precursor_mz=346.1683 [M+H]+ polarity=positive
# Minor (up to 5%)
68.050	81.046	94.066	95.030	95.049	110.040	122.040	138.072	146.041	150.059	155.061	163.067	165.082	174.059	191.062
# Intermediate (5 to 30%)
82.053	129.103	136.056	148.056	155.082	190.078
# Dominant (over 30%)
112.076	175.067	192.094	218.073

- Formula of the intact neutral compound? C17H20FN5O2
- Functional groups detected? lactam; urea; benzene ring; pyrazole; aryl fluoride
- Structure, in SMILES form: Cc1c(NC(=O)NCCC2CNC(=O)C2)cnn1-c1ccc(F)cc1
- Annotated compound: 3-[1-(4-fluorophenyl)-5-methyl-1H-pyrazol-4-yl]-1-[2-(5-oxopyrrolidin-3-yl)ethyl]urea
- Instrument: Bruker timsTOF Pro 2
- CE: 40 eV
- CCS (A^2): 183.7
